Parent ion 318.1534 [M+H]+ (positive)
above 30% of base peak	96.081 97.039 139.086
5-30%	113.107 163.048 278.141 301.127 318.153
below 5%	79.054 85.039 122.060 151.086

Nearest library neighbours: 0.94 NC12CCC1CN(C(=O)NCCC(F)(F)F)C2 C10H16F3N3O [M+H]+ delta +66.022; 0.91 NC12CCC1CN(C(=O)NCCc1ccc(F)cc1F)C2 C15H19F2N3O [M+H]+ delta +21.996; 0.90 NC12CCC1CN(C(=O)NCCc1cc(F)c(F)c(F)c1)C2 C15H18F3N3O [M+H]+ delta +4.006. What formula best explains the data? C13H18F3N5O. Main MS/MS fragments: 139.086 C7H11N2O+; 97.039 C4H5N2O+; 96.081 C6H10N+. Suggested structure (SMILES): Cn1nc(C(F)(F)F)cc1CNC(=O)N1CC2CCC2(N)C1. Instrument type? Orbitrap ID-X. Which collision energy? NCE 20%.
